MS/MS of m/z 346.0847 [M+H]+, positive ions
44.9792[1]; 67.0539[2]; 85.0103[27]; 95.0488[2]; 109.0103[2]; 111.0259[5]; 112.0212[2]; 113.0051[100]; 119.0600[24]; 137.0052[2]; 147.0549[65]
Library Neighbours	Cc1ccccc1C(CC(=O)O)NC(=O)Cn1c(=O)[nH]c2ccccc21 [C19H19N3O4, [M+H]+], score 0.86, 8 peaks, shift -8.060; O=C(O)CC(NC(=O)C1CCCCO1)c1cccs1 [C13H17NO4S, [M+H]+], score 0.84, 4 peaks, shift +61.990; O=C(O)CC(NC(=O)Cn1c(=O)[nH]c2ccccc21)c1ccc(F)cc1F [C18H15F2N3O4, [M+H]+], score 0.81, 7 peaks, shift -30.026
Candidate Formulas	C11H16ClN7O2S (-0.1 ppm), C16H15N3O4S (-2.6 ppm), C20H7N7 (+3.3 ppm), C16H21ClFNS2 (-4.0 ppm); 47 CHNOPSFCl formulas within 5 ppm
Formula	C16H15N3O4S
Fragments	147.0549 C8H7N2O+; 119.0600 C7H7N2+; 111.0259 C6H7S+; 85.0103 C4H5S+
Smiles	c1ccc2[nH]c(=O)n(CC(=O)NC(CC(=O)O)c3cccs3)c2c1
Instrument	Orbitrap ID-X
Collision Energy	NCE 60
